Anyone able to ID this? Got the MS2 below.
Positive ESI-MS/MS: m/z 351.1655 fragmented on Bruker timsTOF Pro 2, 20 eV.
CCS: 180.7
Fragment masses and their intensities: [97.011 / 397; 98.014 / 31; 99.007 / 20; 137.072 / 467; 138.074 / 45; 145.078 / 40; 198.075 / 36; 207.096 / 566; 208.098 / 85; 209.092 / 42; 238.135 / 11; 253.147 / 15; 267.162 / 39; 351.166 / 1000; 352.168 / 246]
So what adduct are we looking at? [M+H]+
Monoisotopic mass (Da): 350.1577
Parent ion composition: C17H24FN4OS+
What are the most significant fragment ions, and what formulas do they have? 267.162 C13H20FN4O+, 198.075 C10H13FNS+, 145.078 C6H10FN2O+, 137.072 C7H9N2O+, 97.011 C5H5S+
Write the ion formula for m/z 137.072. C7H9N2O+
The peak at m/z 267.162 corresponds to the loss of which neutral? C4H4S
Top-ranked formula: C17H23FN4OS
What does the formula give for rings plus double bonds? 8
What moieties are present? amide; tertiary amine; pyrrolidine; thiophene; pyrazole
In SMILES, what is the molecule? Cc1nn(C)c(C)c1C(=O)NCC1CC(F)CN1Cc1cccs1
